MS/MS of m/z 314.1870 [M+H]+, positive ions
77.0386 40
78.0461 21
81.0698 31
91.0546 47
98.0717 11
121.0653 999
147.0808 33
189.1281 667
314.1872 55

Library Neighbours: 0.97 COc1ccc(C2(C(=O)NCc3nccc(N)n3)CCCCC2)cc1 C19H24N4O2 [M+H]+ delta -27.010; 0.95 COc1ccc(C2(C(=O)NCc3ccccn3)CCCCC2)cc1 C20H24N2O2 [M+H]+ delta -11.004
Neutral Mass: 313.1790
Formula: C18H23N3O2
Fragments: 189.1281 C13H17O+; 121.0653 C8H9O+; 91.0546 C7H7+
Smiles: COc1ccc(C2(C(=O)NCc3cc[nH]n3)CCCCC2)cc1
Name: 1-(4-methoxyphenyl)-N-[(1H-pyrazol-3-yl)methyl]cyclohexane-1-carboxamide
Instrument: Bruker timsTOF Pro 2
Collision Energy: 20/40/60 eV combined
Ccs: 178.8
